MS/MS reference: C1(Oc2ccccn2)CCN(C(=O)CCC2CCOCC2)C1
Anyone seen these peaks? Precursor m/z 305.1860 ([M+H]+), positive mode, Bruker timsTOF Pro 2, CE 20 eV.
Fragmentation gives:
70.0657  32
95.0861  4
96.0449  16
123.0810  2
141.0916  4
148.0763  7
165.1028  17
180.1388  2
192.1392  6
210.1493  59
305.1865  100
CCS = 167.6
